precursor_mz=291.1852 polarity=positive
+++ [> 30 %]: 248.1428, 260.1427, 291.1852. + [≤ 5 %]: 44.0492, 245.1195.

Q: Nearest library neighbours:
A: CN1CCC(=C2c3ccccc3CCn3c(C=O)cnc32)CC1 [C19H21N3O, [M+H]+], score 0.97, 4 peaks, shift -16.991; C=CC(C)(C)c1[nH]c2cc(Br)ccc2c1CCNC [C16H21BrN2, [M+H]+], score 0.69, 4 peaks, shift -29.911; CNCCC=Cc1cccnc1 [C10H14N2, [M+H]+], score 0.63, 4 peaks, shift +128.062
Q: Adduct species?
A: [M+H]+
Q: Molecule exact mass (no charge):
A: 290.1783
Q: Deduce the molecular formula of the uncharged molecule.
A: C20H22N2
Q: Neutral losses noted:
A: CH5N (methylamine) to 260.1427
Q: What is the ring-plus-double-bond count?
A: 11
Q: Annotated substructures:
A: tertiary amine; benzene ring; pyridine
Q: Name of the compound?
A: Azatadine
Q: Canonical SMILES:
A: CN1CCC(=C2c3ccccc3CCc3cccnc32)CC1
Q: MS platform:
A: Orbitrap ID-X
Q: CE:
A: NCE 20
